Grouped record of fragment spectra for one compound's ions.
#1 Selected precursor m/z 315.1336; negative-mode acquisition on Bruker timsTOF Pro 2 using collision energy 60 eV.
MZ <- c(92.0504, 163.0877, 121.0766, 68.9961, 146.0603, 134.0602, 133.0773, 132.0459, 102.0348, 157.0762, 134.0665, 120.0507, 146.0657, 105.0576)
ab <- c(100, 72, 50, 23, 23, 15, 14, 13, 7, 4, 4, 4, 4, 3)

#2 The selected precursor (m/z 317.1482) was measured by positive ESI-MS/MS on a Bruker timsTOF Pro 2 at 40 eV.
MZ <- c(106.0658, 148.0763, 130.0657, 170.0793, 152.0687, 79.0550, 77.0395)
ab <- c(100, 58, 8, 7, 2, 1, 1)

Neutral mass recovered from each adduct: 316.1409 from 315.1336 as [M-H]-, 316.1409 from 317.1482 as [M+H]+.
Formula	C15H19F3N2O2
Fragments	from the [M-H]- precursor, 163.0877 C9H11N2O-; 146.0603 C9H8NO-; 121.0766 C7H9N2-; 92.0504 C6H6N-; 68.9961 CF3-
Smiles	CC(=O)Nc1ccccc1CN1CCC(O)(C(F)(F)F)CC1
